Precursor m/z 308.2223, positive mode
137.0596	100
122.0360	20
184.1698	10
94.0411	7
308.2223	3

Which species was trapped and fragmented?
[M+H]+
Neutral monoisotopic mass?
307.2147
Formula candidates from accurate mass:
C18H29NO3 (+0.9 ppm), C11H29N7OS (-1.3 ppm), C15H30FNO4 (-2.8 ppm); 6 CHNOPSFCl formulas within 5 ppm
Assigned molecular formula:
C18H29NO3
Annotate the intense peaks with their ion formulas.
184.1698 C11H22NO+, 137.0596 C8H9O2+, 122.0360 C7H6O2+
Class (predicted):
Benzenoids > Phenols > Methoxyphenols
Structure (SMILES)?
COc1cc(CNC(=O)CCCCCCC(C)C)ccc1O
Name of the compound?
Dihydrocapsaicin
Biological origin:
Capsicum annuum, Capsicum pubescens
Instrument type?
Orbitrap ID-X
Which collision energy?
merged NCE 15/20/60
